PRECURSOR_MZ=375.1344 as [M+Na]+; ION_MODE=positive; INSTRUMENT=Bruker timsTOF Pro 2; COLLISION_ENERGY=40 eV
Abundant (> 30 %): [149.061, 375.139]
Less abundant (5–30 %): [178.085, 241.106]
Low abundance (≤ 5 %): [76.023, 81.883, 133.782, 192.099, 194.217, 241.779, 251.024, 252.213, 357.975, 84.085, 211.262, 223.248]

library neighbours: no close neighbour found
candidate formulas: C17H24N2O4S (-1.4 ppm), C10H21F5N6S (-4.8 ppm), C14H22F6O3 (-6.1 ppm), C17H24ClF3O2 (+9.9 ppm); 70 CHNOPSFCl formulas within 10 ppm
formula: C17H24N2O4S
fragments: 149.061 C9H9O2+
smiles: COc1ccccc1C1(C(=O)NC2CCN(S(C)(=O)=O)CC2)CC1
